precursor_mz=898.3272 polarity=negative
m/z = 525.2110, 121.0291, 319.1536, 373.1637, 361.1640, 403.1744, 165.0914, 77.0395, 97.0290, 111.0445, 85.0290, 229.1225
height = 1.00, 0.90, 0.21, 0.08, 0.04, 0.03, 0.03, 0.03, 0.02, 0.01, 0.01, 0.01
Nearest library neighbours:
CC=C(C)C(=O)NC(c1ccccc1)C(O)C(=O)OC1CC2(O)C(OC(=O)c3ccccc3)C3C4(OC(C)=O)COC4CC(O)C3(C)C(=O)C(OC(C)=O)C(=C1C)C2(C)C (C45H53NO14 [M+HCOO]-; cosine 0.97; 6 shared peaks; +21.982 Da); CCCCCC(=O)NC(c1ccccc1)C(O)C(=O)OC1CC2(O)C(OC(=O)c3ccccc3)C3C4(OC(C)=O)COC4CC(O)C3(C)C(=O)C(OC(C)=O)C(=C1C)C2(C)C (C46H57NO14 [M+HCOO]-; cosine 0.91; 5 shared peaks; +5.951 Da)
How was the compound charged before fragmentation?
[M+HCOO]-
Best-fit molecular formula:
C47H51NO14
What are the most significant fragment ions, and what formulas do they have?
525.2110 C29H33O9-, 319.1536 C18H23O5-, 121.0291 C7H5O2-
Neutral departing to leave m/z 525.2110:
C19H19NO7
What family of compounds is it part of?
Diterpenoids
Compound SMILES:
CC(=O)OC1C(=O)C2(C)C(O)CC3OCC3(OC(C)=O)C2C(OC(=O)c2ccccc2)C2(O)CC(OC(=O)C(O)C(NC(=O)c3ccccc3)c3ccccc3)C(C)=C1C2(C)C
Known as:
7-Epitaxol
What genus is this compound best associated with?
Taxus
Which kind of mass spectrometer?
Orbitrap ID-X, MSn scans merged into one pseudo-MS2
Energy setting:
stepped or merged NCE 15/20/40/60
